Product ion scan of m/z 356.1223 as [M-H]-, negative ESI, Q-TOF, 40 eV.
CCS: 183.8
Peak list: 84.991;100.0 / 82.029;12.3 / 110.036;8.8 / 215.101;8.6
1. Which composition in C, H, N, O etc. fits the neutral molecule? C16H18F3N3O3
2. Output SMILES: CCC(NCc1ccccc1OC(F)(F)F)C(=O)Nc1cc(C)on1
3. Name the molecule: N-(5-methyl-1,2-oxazol-3-yl)-2-({[2-(trifluoromethoxy)phenyl]methyl}amino)butanamide
